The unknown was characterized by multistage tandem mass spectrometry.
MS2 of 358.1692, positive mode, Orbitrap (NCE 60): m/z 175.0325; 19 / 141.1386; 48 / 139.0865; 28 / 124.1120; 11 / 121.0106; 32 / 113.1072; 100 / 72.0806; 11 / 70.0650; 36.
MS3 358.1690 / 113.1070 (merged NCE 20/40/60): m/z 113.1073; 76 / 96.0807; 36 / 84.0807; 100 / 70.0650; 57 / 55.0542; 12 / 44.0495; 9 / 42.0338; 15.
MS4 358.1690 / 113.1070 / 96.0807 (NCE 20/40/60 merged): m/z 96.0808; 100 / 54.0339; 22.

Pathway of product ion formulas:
C18H24N5OS+, minus C12H11N3OS gives C6H13N2+, minus H3N gives C6H10N+
Adduct: [M+H]+
Formula: C18H23N5OS
Smiles: O=C(NCc1nnc(-c2ccccc2)s1)N1CCC(N2CCCC2)C1
